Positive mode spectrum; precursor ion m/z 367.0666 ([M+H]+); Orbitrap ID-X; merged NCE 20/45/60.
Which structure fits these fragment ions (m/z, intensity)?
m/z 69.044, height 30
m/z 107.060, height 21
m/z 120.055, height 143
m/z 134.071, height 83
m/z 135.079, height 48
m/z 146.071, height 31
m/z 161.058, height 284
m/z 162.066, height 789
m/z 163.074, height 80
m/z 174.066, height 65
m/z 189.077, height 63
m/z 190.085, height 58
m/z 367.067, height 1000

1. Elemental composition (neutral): C15H12F2N4O3S
2. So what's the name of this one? 7-[(3,5-difluorophenyl)sulfonyl]-5,6,7,8-tetrahydropyrazolo[1,5-a]pyrido[4,3-d]pyrimidin-9(1H)-one
3. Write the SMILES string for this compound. O=c1c2c(nc3cc[nH]n13)CCN(S(=O)(=O)c1cc(F)cc(F)c1)C2
